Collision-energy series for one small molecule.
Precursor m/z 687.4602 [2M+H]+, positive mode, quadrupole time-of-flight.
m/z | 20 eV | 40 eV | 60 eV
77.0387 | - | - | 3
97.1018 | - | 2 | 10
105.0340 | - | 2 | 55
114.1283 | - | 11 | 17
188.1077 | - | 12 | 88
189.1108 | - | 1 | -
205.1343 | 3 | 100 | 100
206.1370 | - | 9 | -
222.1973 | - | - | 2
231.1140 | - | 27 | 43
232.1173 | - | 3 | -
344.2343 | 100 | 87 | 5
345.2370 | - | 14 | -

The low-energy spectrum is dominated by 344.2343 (C20H30N3O2+), the high-energy spectrum by 205.1343 (C12H17N2O+).
{"formula": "C20H29N3O2", "name": "1-(1-benzoylpiperidin-4-yl)-3-[(1-methylcyclopentyl)methyl]urea", "smiles": "c1cccc(C(=O)N2CCC(NC(=O)NCC3(C)CCCC3)CC2)c1"}
